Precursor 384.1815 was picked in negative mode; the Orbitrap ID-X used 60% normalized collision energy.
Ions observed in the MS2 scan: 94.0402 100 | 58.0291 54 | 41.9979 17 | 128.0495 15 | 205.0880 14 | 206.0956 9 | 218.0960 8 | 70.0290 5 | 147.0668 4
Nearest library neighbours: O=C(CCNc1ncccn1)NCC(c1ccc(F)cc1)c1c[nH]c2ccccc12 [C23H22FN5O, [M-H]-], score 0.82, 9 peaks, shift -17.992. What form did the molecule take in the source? [M-H]-. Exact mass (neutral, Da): 385.1903. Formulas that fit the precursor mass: C14H31N3O7S (+1.3 ppm), C16H28N5O4P (+2.3 ppm), C15H30ClF2N5S (+2.4 ppm), C23H23N5O (-3.9 ppm), C13H26F3N7OS (+4.2 ppm); 29 CHNOPSFCl formulas within 5 ppm. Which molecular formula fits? C23H23N5O. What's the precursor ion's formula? C23H22N5O-. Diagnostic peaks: 41.9979 = cyanate. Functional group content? amide, benzene ring, indole, pyrimidine. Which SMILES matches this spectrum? O=C(CCNc1ncccn1)NCC(c1ccccc1)c1c[nH]c2ccccc12.
